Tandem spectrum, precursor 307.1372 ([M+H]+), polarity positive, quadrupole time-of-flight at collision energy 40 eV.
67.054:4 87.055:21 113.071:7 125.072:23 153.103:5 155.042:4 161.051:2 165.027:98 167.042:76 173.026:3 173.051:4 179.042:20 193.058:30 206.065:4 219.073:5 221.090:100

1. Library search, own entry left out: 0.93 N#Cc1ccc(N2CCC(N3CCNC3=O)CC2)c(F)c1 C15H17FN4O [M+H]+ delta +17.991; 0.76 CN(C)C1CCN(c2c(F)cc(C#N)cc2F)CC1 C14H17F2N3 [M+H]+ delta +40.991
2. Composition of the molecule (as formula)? C15H16F2N4O
3. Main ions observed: 221.090 C12H11F2N2+; 167.042 C8H5F2N2+; 165.027 C8H3F2N2+
4. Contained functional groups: aniline nitrogen; nitrile; urea; benzene ring; piperidine; aryl fluoride
5. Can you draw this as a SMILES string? N#Cc1cc(F)c(N2CCC(N3CCNC3=O)CC2)c(F)c1
